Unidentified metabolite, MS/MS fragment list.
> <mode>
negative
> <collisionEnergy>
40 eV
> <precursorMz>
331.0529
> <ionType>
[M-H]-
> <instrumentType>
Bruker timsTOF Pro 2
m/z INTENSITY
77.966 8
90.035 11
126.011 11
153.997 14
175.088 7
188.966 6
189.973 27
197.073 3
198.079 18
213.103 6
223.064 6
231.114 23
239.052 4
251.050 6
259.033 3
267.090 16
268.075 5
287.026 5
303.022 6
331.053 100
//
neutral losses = C2H4 (ethylene) to 303.022
formula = C13H17ClN2O4S
smiles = S(N)(=O)(=O)c1ccc(C(=O)N2CCC(O)C2(C)C)c(Cl)c1
